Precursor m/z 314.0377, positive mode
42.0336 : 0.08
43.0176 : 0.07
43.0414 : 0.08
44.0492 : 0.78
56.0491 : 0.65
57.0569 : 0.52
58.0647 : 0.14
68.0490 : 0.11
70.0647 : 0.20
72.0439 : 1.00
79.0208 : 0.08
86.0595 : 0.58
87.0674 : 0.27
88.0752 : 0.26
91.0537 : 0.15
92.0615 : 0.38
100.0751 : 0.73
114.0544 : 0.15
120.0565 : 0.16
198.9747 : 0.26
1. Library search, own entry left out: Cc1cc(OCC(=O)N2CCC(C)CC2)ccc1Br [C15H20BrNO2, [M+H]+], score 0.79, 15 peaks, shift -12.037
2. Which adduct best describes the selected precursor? [M+H]+
3. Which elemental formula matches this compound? C13H16BrNO3
4. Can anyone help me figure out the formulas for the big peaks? 100.0751 C5H10NO+; 72.0439 C3H6NO+; 44.0492 C2H6N+
5. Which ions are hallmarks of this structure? 100.0751 = methylene-morpholinium
6. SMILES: Cc1ccc(OCC(=O)N2CCOCC2)c(Br)c1
7. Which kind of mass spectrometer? Orbitrap ID-X
8. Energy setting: NCE 60%
